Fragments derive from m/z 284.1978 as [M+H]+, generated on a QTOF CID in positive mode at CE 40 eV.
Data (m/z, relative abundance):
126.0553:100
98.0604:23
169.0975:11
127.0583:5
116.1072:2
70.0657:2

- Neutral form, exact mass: 283.1896
- What's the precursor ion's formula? C14H26N3O3+
- Key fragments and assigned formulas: 169.0975 C8H13N2O2+; 126.0553 C6H8NO2+; 98.0604 C5H8NO+
- What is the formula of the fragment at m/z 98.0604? C5H8NO+
- Mass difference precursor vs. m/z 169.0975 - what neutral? C6H13NO
- Proposed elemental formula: C14H25N3O3
- Unsaturation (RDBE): 4
- What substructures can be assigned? amide, lactam, tertiary amine, morpholine
- Which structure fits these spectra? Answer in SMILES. CN1CC(C(=O)NCCN2CCOCC2(C)C)CC1=O
